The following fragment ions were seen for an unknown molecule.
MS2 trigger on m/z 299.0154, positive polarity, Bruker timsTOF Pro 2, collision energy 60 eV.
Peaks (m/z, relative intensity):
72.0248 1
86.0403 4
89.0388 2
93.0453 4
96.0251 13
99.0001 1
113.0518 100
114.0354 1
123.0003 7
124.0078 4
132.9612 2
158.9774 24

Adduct [M+H]+ -> M = 299.0154 - 1.0073 = 298.0081 Da
Of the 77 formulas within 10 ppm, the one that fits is C13H9Cl2FN2O (+1.8 ppm, RDBE 9).
Major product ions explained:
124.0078 C7H5Cl+, loss of C6H5ClFN2O
113.0518 C5H6FN2+, loss of C8H4Cl2O
96.0251 C5H3FN+, loss of C8H7Cl2NO
93.0453 C5H5N2+, loss of C8H5Cl2FO
Fragment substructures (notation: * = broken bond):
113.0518 *Nc1ccncc1F
96.0251 *c1ccncc1F
93.0453 *Nc1ccncc1*
Match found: C13H9Cl2FN2O / O=C(Cc1ccc(Cl)c(Cl)c1)Nc1ccncc1F
